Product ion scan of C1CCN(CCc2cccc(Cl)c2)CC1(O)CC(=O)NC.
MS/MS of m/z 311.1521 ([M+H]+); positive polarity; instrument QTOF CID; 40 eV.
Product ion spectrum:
INTENSE [30-100%]: 139.031 / 234.105 | MODERATE [5-30%]: 96.081 / 103.055 / 109.089 / 168.058 | FAINT [0-5%]: 138.092 / 262.099 / 293.142
